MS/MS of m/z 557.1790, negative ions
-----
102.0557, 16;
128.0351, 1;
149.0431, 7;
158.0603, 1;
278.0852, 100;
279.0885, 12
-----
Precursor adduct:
[2M-H]-
Determine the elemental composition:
C14H17NO3S
Annotated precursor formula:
C28H33N2O6S2-
Which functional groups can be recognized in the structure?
carboxylic acid; amide; thioether; benzene ring
Which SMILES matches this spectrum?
O=C(O)CCCNC(=O)C1SCCc2ccccc21
Structure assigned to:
4-[(3,4-dihydro-1H-2-benzothiopyran-1-yl)formamido]butanoic acid
Which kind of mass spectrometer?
Bruker timsTOF Pro 2
Energy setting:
stepped 20/40/60 eV
Collision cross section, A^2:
227.7
